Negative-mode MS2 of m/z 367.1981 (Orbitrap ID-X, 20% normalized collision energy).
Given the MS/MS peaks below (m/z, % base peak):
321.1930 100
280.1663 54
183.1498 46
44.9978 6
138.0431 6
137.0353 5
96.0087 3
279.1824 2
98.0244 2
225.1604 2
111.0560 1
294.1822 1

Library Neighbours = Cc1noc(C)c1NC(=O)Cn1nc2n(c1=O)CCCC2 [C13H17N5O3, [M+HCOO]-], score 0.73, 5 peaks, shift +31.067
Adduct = [M+HCOO]-
Formula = C16H26N4O3
Precursor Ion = C17H27N4O5-
Fragments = 321.1930 C16H25N4O3-; 280.1663 C14H22N3O3-; 183.1498 C10H19N2O-; 138.0431 C6H6N2O2-; 137.0353 C6H5N2O2-
Smiles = Cc1noc(C)c1NC(=O)N1CCCC(CNC(=O)C(C)C)C1
